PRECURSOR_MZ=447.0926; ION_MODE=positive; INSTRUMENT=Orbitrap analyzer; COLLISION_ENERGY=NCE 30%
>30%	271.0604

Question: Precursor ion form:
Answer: [M+H]+
Question: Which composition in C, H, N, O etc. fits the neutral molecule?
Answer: C21H18O11
Question: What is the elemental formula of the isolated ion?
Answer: C21H19O11+
Question: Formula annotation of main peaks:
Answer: 271.0604 C15H11O5+
Question: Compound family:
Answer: Flavonoids / Flavonoid glycosides
Question: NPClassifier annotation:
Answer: Shikimates and Phenylpropanoids / Flavonoids / Flavones
Question: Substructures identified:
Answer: carboxylic acid, phenol, alcohol, glycoside, benzene ring
Question: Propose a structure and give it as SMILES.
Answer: O=C(O)C1OC(Oc2cc3oc(-c4ccccc4)cc(=O)c3c(O)c2O)C(O)C(O)C1O
Question: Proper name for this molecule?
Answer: Baicalin
Question: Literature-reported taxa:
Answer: Scutellaria baicalensis, Scutellaria lateriflora, among others
